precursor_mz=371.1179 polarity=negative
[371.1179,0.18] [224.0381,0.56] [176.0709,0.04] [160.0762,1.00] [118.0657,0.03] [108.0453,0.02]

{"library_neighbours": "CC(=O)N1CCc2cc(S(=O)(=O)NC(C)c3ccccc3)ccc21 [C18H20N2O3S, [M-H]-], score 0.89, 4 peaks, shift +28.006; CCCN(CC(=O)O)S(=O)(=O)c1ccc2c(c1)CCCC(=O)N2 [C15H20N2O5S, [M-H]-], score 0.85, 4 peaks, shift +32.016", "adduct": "[M-H]-", "formula": "C18H20N4O3S", "smiles": "Cc1ncc(NS(=O)(=O)c2ccc3c(c2)CCCC(=O)N3)c(C2CC2)n1", "instrument": "Orbitrap ID-X", "collision_energy": "45% (normalized)"}
